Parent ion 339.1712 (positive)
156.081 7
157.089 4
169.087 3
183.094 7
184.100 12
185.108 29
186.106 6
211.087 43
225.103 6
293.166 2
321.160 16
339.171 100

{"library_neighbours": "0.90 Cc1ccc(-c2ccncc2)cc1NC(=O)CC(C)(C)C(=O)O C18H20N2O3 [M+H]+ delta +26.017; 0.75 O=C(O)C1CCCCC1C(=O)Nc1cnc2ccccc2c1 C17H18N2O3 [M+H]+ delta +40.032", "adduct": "[M+H]+", "formula": "C20H22N2O3", "smiles": "Cc1ccc(-c2ccncc2)cc1NC(=O)CC1(C(=O)O)CCCC1", "instrument": "Bruker timsTOF Pro 2", "collision_energy": "20/40/60 eV combined", "ccs": "189.9"}
